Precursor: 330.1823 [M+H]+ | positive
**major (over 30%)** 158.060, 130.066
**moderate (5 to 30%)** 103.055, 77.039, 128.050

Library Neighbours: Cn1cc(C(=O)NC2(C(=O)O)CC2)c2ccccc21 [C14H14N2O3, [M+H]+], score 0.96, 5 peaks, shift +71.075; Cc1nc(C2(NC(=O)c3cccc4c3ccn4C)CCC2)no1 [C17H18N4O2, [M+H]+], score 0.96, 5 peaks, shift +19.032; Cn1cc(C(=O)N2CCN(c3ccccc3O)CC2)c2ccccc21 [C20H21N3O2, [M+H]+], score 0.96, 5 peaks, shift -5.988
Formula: C18H23N3O3
Precursor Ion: C18H24N3O3+
Fragments: 158.060 C10H8NO+, 130.066 C9H8N+, 128.050 C9H6N+, 77.039 C6H5+
Rdbe: 9
Smiles: CC(CC(=O)O)N1CCN(C(=O)c2cn(C)c3ccccc23)CC1
Instrument: Bruker timsTOF Pro 2
Collision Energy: 60 eV
Ccs: 183.6
